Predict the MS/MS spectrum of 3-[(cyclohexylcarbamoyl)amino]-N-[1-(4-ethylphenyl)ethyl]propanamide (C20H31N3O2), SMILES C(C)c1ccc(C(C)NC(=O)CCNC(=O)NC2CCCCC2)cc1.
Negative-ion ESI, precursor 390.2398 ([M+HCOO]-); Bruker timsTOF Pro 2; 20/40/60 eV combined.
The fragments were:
219.1511 ... 1.00, 344.2357 ... 0.64, 202.1243 ... 0.53, 190.1236 ... 0.21, 390.2419 ... 0.03
Ion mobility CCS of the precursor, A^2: 201.4
